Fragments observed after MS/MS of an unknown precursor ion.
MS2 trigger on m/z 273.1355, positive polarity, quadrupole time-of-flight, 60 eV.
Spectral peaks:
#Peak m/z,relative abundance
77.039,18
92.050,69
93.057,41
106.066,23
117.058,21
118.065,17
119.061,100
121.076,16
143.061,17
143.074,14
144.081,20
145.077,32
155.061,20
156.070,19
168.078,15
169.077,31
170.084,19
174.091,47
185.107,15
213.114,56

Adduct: [M+H]+
Neutral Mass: 272.1273
Precursor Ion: C14H17N4O2+
Fragments: 213.114 C12H13N4+; 168.078 C7H10N3O2+; 93.057 C6H7N+; 92.050 C6H6N+; 77.039 C6H5+
Formula: C14H16N4O2
Rdbe: 9
Groups: ester, methoxy, pyridine
Smiles: COC(=O)C1CCc2nnc(-c3cccc(C)n3)n2C1
